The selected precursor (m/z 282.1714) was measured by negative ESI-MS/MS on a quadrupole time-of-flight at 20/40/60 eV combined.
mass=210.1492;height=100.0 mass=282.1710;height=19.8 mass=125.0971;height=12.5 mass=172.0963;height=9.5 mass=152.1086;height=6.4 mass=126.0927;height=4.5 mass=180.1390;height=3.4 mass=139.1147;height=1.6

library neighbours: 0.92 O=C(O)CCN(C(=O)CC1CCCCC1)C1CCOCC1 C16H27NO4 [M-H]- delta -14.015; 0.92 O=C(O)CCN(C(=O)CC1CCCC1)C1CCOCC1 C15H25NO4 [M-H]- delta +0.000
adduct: [M-H]-
neutral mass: 283.1784
candidate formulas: C15H25NO4 (+1.1 ppm), C8H25N7O2S (-1.3 ppm), C16H21N5 (-3.6 ppm), C9H26N5O3P (+4.8 ppm), C16H26FNS (+5.9 ppm); 11 CHNOPSFCl formulas within 10 ppm
formula: C15H25NO4
fragments: 210.1492 C12H20NO2-, 172.0963 C8H14NO3-, 152.1086 C9H14NO-, 126.0927 C7H12NO-, 125.0971 C8H13O-
smiles: O=C(O)CCN(C(=O)C1CCCCC1)C1CCOCC1
